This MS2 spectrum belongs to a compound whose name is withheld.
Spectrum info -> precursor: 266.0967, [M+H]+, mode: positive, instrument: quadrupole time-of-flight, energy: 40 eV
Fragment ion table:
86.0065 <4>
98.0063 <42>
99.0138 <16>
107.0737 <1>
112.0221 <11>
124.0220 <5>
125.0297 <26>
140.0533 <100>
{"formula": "C12H15N3O2S", "rdbe": "7", "groups": "amide, thiazole", "name": "3-methyl-N-[2-(1,3-thiazol-2-yl)butan-2-yl]-1,2-oxazole-5-carboxamide", "smiles": "CCC(C)(NC(=O)c1cc(C)no1)c1nccs1"}
